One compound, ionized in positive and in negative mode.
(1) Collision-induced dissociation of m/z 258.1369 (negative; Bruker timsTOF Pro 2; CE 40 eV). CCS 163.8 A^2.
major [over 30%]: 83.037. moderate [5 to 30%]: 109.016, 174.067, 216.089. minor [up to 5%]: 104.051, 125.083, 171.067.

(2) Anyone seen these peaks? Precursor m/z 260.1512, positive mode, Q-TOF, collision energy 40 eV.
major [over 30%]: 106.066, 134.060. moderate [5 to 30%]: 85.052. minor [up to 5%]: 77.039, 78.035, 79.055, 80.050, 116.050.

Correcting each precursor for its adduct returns 259.1442 from 258.1369 as [M-H]-, 259.1439 from 260.1512 as [M+H]+.
1. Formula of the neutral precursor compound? C13H17N5O
2. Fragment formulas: from the [M-H]- precursor, 216.089 C10H10N5O-, 109.016 C3HN4O-, 104.051 C7H6N-, 83.037 C2H3N4-
3. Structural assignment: CC(C)n1ncnc1NC(=O)CCc1ccncc1
